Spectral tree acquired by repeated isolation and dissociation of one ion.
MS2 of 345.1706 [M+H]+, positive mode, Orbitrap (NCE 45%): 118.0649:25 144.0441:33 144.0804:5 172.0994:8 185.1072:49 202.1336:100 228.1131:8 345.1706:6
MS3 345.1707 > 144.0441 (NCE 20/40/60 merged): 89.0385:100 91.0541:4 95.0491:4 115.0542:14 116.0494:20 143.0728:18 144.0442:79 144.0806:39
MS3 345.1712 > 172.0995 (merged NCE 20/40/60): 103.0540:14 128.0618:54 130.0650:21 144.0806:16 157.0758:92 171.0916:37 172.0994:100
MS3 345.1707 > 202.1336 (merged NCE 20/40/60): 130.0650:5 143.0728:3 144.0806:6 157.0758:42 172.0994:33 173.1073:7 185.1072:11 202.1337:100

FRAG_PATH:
C21H21N4O+ -(C12H15N3)-> C9H6NO+
C21H21N4O+ -(C10H9N2O)-> C11H12N2+
C21H21N4O+ -(C9H5NO)-> C12H16N3+
1. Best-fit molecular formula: C21H20N4O
2. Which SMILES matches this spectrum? Cn1nccc1-c1ccc(CCNC(=O)c2cc3ccccc3[nH]2)cc1
